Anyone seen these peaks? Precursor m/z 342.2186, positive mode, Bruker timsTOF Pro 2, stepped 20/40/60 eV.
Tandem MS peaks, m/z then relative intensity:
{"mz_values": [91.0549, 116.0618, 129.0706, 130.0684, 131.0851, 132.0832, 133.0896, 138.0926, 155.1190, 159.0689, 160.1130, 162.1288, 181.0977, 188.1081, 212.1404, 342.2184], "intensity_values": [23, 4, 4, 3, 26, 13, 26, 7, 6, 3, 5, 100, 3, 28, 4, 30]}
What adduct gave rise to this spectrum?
[M+H]+
What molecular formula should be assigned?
C20H27N3O2
Chemical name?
1-[2-(3,5-dimethyl-1,2-oxazol-4-yl)propyl]-3-methyl-3-[(1-phenylcyclopropyl)methyl]urea
Translate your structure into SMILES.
Cc1noc(C)c1C(C)CNC(=O)N(C)CC1(c2ccccc2)CC1
